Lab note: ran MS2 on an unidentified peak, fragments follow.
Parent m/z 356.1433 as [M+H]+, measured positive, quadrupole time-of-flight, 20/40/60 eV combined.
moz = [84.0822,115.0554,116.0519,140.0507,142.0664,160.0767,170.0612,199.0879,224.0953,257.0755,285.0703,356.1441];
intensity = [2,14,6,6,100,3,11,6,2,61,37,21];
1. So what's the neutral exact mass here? 355.1354
2. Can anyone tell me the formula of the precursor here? C19H22N3O2S+
3. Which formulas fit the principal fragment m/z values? 285.0703 C15H13N2O2S+; 257.0755 C14H13N2OS+; 199.0879 C12H11N2O+; 170.0612 C11H8NO+; 142.0664 C10H8N+; 140.0507 C10H6N+; 116.0519 C5H10NS+
4. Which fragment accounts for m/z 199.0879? C12H11N2O+
5. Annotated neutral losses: C4H9N (pyrrolidine) to 285.0703
6. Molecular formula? C19H21N3O2S
7. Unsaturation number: 11
8. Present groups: amide; thioether; benzene ring; pyridine; pyrrolidine
9. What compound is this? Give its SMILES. Cc1cc(C(=O)N2CSCC2C(=O)N2CCCC2)nc2ccccc12
10. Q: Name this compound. 4-methyl-2-[4-(pyrrolidine-1-carbonyl)-1,3-thiazolidine-3-carbonyl]quinoline
